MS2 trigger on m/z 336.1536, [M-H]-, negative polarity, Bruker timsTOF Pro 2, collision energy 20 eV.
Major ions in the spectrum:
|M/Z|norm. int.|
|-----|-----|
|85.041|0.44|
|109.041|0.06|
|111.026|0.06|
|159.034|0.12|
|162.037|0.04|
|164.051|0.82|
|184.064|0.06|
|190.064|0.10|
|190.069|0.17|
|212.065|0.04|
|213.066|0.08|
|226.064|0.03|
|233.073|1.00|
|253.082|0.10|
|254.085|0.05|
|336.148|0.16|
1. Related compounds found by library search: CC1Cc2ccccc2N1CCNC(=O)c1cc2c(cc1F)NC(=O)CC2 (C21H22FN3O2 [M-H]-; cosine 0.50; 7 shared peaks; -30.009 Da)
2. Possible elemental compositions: C12H24F5N3S (-0.7 ppm), C17H21F2N3O2 (+2.1 ppm), C11H24ClN7O3 (-6.0 ppm), C16H23N3O5 (-8.6 ppm); 37 CHNOPSFCl formulas within 10 ppm
3. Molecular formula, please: C17H21F2N3O2
4. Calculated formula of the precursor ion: C17H20F2N3O2-
5. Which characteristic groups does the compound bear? amide, benzene ring, aryl fluoride
6. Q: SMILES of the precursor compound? CC(NC(=O)CCc1cccc(F)c1F)c1nc(C(C)(C)C)no1
7. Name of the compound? N-[1-(3-tert-butyl-1,2,4-oxadiazol-5-yl)ethyl]-3-(2,3-difluorophenyl)propanamide
